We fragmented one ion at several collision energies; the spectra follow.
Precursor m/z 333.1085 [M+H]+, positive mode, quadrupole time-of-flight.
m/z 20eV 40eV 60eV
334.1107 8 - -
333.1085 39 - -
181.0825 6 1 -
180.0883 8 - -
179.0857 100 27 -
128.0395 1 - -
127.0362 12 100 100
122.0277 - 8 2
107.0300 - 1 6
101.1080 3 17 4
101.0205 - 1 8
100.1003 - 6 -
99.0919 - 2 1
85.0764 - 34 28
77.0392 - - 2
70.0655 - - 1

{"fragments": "127.0362 C7H5F2+; 101.1080 C5H13N2+", "formula": "C14H18F2N2O3S", "smiles": "c1(CC(=O)N2CCN(S(C)(=O)=O)C(C)C2)cc(F)ccc1F"}
